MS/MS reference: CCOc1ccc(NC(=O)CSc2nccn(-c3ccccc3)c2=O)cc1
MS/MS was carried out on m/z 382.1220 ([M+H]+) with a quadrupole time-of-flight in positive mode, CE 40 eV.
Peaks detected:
217.044 100 C11H9N2OS+
157.077 27
189.049 6 C10H9N2S+
245.039 6
219.041 6
130.066 5 C9H8N+
156.069 4
145.076 2 C9H9N2+
Collision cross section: 197.9
